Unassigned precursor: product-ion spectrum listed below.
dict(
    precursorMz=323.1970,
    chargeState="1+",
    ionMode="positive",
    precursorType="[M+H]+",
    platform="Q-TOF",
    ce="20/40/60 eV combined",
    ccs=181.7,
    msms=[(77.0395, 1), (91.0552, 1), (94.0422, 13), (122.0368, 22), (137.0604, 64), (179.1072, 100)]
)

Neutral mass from [M+H]+: 323.1970 - 1.0073 = 322.1897 Da.
24 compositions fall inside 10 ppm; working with C17H26N2O4 (+1.4 ppm; RDBE 6).
Fragments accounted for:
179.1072 C11H15O2+, loss of C6H12N2O2
137.0604 C8H9O2+, loss of C9H18N2O2
122.0368 C7H6O2+, loss of C10H21N2O2
94.0422 C6H6O+, loss of C11H21N2O3
Pieces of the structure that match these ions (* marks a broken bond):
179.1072 *Cc1ccc(OC)c(OCCC)c1
122.0368 *Oc1cc(*)ccc1OC
Structure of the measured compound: (2R,3S)-4-[(4-methoxy-3-propoxyphenyl)methyl]-2-methylmorpholine-3-carboxamide, C17H26N2O4, c1c(CN2CCOC(C)C2C(N)=O)ccc(OC)c1OCCC.
